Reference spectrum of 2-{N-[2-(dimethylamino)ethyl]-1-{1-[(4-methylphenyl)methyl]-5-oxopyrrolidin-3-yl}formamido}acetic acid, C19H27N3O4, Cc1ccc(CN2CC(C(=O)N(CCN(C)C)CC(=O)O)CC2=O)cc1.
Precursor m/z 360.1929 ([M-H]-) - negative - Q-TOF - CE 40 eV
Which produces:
81.022 231 C4H3NO-
109.017 124 C5H3NO2-
111.033 506 C5H5NO2-
112.040 119 C5H6NO2-
145.098 233 C6H13N2O2-
186.093 252 C12H12NO-
214.088 999 C13H12NO2-
216.102 190 C13H14NO2-
Collision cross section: 203.6
